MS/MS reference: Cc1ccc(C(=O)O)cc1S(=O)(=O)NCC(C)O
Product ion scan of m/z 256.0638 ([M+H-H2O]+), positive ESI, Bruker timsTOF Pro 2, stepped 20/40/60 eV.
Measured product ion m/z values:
mzs = [199.006, 135.045, 117.033, 107.049, 91.054, 89.038, 79.054, 77.039, 65.039];
intensities = [0.095, 1.000, 0.041, 0.581, 0.052, 0.086, 0.121, 0.447, 0.025];
